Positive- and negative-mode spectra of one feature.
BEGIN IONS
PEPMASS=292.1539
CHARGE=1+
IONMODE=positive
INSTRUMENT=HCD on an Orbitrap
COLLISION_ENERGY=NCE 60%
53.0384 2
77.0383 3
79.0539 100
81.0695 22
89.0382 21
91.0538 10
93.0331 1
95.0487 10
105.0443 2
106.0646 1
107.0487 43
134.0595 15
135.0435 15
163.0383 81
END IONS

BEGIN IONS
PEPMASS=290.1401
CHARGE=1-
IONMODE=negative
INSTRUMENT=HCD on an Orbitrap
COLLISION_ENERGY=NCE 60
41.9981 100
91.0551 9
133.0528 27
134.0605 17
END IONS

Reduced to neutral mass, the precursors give 291.1466 from 292.1539 as [M+H]+; 291.1474 from 290.1401 as [M-H]-.
Q: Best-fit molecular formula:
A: C16H21NO4
Q: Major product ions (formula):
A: from the [M+H]+ precursor, 163.0383 C9H7O3+; 107.0487 C7H7O+; 89.0382 C7H5+; 81.0695 C6H9+; 79.0539 C6H7+
Q: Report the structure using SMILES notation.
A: COC1CCCCC1NC(=O)c1cccc(CC(=O)O)c1
